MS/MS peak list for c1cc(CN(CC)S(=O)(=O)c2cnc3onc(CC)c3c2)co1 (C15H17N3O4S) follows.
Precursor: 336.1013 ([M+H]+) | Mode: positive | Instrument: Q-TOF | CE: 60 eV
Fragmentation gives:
# +++ (30-100%)
81.034 [C5H5O+],120.032 [C6H4N2O+],124.076 [C7H10NO+]
# ++ (5-30%)
69.033 [C4H5O+],80.013,91.029 [C5H3N2+],92.037 [C5H4N2+],93.045 [C5H5N2+],96.044 [C5H6NO+],103.029 [C6H3N2+],109.039,119.024 [C6H3N2O+]
CCS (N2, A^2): 171.2
